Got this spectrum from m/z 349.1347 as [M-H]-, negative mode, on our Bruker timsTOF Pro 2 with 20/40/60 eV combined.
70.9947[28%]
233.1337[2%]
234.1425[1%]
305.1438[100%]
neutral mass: 350.1413
candidate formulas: C16H22N4O3S (+2.0 ppm), C12H21F2N6O2P (-3.4 ppm), C15H26O7S (+5.9 ppm), C8H21ClF2N8O3 (+7.6 ppm); 72 CHNOPSFCl formulas within 10 ppm
formula: C16H22N4O3S
groups: carboxylic acid, amide, pyrazole, thiazole
smiles: CCn1nc(C)c(CC(=O)NC(C)c2nc(C)c(C(=O)O)s2)c1C
